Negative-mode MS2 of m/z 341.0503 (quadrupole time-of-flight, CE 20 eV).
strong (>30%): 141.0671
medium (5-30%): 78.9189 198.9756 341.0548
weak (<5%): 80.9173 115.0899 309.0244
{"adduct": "[M-H]-", "neutral_mass": "342.0579", "formula": "C14H19BrN2O3", "smiles": "COc1ccc(Br)cc1CC(=O)NC(C(N)=O)C(C)C"}
